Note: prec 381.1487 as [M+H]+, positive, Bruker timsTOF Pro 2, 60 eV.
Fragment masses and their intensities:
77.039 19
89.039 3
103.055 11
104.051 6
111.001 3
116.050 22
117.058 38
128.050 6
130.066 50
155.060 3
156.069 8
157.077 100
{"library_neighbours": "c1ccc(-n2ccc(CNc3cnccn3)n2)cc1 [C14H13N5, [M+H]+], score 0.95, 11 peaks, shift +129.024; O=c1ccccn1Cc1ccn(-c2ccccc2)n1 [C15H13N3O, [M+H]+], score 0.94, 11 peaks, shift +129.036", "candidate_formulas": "C16H18F2N6O3 (+1.5 ppm), C14H20F4N6S (+2.1 ppm), C21H21ClN4O (+2.7 ppm), C17H27Cl2FN2O2 (-5.1 ppm); 117 CHNOPSFCl formulas within 10 ppm", "formula": "C21H21ClN4O", "fragments": "157.077 C10H9N2+; 130.066 C9H8N+; 117.058 C8H7N+", "smiles": "O=C(c1ccc(Cl)cc1)N1CCN(Cc2ccn(-c3ccccc3)n2)CC1", "name": "1-(4-chlorobenzoyl)-4-[(1-phenyl-1H-pyrazol-3-yl)methyl]piperazine"}
